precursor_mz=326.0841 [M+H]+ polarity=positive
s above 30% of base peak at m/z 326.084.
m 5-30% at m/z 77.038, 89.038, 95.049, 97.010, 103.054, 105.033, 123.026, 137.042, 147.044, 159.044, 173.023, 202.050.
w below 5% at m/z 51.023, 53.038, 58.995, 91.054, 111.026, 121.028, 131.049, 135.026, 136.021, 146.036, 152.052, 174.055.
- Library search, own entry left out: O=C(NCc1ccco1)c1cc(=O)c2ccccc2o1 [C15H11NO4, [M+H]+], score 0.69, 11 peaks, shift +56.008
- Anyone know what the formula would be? C18H15NO3S
- Precursor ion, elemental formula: C18H16NO3S+
- Report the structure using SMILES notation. O=C(c1cc(=O)c2ccccc2o1)N1CCC(c2cccs2)C1
- Instrument: Orbitrap ID-X, MSn scans merged into one pseudo-MS2
- Which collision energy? merged NCE 20/40/45/60
